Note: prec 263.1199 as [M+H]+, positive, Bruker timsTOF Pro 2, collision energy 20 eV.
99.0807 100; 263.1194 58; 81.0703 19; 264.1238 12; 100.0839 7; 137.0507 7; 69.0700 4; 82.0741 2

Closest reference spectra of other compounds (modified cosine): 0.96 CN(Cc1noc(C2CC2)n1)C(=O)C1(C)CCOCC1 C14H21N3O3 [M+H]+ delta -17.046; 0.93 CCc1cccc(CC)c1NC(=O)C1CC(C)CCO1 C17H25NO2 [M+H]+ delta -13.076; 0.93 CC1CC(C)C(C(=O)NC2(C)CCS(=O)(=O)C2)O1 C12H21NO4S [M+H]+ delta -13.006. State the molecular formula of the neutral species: C14H15FN2O2. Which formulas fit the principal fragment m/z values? 137.0507 C7H6FN2+, 99.0807 C6H11O+, 81.0703 C6H9+. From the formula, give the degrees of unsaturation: 8. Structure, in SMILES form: CC1(c2nc(-c3cccc(F)c3)no2)CCOCC1.
